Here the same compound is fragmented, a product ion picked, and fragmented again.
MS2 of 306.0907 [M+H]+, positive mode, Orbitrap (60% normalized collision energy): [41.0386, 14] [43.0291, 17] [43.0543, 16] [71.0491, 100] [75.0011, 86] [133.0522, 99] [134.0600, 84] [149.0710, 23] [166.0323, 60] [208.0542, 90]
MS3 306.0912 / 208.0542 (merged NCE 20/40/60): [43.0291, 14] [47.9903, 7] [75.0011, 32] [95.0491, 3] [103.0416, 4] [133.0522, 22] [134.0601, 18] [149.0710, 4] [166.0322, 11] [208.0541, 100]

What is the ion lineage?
C14H16N3O3S+, minus C5H6O2 gives C9H10N3OS+
{"formula": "C14H15N3O3S", "smiles": "COc1ccc(-c2nnc(NC(=O)C3CCCO3)s2)cc1"}
